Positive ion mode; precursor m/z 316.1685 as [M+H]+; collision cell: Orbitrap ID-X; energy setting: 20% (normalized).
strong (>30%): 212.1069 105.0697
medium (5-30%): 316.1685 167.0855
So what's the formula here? C22H21NO
Functional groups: amide; benzene ring
What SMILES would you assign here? c1ccc(-c2ccc(CC(=O)NC(C)c3ccccc3)cc2)cc1
Name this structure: 2-(biphenyl-4-yl)-N-(1-phenylethyl)acetamide
